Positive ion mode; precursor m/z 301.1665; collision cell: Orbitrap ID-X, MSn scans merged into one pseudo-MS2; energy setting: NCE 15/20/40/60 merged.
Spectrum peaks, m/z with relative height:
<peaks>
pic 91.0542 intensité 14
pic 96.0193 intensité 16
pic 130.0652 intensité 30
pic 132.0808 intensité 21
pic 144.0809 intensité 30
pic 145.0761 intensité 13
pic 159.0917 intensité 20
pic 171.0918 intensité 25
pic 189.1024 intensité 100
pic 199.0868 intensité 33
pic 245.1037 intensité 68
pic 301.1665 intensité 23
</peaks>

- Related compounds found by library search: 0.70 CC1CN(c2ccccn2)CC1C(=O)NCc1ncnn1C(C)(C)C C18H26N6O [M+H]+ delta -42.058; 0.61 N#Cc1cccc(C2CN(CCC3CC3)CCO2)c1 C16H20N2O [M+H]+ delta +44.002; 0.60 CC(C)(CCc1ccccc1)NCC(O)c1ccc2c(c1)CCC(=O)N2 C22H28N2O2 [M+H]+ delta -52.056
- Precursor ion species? [M+H]+
- Neutral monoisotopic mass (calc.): 300.1586
- Proposed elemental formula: C16H20N4O2
- Which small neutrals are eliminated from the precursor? C4H8 (butene) to 245.1037
- Predicted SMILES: CC(C)(C)n1cc(C(=O)N2CC(CO)c3ccccc32)nn1
